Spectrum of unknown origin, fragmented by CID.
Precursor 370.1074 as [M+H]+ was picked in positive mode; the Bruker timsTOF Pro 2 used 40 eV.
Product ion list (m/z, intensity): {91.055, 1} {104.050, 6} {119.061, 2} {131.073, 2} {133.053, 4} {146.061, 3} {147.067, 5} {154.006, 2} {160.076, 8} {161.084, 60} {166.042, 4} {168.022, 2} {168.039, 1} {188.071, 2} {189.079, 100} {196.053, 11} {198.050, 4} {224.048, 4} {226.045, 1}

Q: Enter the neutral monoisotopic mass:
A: 369.0993
Q: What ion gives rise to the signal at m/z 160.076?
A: C10H10NO+
Q: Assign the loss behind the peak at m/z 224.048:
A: C7H6N4
Q: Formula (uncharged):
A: C18H16ClN5O2
Q: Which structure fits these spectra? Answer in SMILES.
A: CC(C(=O)N1CCOc2c(Cl)cccc21)n1nnc(-c2ccccc2)n1
